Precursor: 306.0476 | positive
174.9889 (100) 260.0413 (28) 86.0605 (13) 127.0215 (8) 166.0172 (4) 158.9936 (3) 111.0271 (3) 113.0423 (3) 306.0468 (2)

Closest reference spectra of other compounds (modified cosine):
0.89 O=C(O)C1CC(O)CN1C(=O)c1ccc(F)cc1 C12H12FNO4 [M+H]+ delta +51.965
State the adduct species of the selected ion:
[M+H]+
Formulas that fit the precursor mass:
C7H11F4N5S2 (+3.7 ppm), C11H15NO5S2 (+3.8 ppm), C7H13ClFN3O7 (-7.5 ppm); 60 CHNOPSFCl formulas within 10 ppm
Provide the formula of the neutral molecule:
C11H15NO5S2
Product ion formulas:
260.0413 C10H14NO3S2+; 174.9889 C6H7O2S2+; 166.0172 C4H8NO4S+; 158.9936 C6H7OS2+; 111.0271 C6H7S+; 86.0605 C4H8NO+
What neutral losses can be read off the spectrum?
CH2O2 (formic acid (or H2O + CO)) to 260.0413
Best-matching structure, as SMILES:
O=S(=O)(c1sc(C)cc1C)N1CCOC(C(=O)O)C1
MS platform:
Bruker timsTOF Pro 2
Energy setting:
20 eV
